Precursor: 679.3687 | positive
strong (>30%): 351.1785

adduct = [2M+Na]+
formula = C18H24N4O2
rdbe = 9
instrument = Bruker timsTOF Pro 2
collision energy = 20 eV
ccs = 248.9
